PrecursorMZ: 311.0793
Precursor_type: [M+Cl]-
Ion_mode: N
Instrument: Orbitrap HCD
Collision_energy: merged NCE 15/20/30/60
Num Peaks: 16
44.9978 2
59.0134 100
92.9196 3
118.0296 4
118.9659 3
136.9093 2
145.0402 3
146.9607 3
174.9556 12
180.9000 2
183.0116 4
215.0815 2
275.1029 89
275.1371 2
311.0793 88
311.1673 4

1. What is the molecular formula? C14H16N2O4
2. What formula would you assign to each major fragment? 118.0296 C7H4NO-; 59.0134 C2H3O2-
3. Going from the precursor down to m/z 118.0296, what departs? C7H12ClNO3
4. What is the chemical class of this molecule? 1-benzopyrans
5. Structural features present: amide, alcohol, nitrile, benzene ring
6. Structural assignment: CC(=O)N(O)C1c2cc(C#N)ccc2OC(C)(C)C1O
